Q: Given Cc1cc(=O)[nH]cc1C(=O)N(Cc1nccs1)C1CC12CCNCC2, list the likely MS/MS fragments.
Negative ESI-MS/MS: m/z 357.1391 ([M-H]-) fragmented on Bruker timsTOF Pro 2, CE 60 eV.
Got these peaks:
```
106.030: 7.3
107.038: 100.0
135.033: 7.7
136.040: 4.0
159.057: 5.8
161.036: 4.0
175.052: 8.3
```
Collision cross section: 186.8
